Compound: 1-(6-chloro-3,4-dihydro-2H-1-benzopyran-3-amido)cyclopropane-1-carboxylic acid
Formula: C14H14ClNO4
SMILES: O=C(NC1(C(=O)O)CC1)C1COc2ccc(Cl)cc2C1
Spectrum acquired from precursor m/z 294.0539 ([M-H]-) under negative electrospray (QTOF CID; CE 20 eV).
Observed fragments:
    100.0400 ... 100
    126.0196 ... 6
    140.0034 ... 3
    167.0265 ... 26
    193.0060 ... 7
    250.0636 ... 21
    294.0532 ... 46
CCS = 172.5
